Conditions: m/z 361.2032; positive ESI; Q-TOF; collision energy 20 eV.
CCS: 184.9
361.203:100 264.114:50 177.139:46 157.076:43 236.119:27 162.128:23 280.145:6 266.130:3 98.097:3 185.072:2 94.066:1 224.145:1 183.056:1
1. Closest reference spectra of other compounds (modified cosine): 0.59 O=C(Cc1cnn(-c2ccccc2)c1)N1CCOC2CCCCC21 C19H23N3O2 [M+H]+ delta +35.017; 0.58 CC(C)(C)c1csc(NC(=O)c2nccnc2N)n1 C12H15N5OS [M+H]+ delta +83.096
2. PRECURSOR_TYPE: [M+H]+
3. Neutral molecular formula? C22H24N4O
4. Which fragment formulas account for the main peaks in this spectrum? 264.114 C16H14N3O+; 177.139 C11H17N2+; 157.076 C10H9N2+
5. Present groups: amide, benzene ring
6. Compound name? 2-(1-methyl-1H-pyrrol-2-yl)-1-(6-phenylpyridazine-4-carbonyl)azepane
7. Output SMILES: Cn1cccc1C1CCCCCN1C(=O)c1cnnc(-c2ccccc2)c1
